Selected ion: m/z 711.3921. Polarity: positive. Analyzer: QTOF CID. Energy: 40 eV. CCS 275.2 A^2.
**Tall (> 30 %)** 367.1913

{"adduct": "[2M+Na]+", "formula": "C19H25FN4O"}
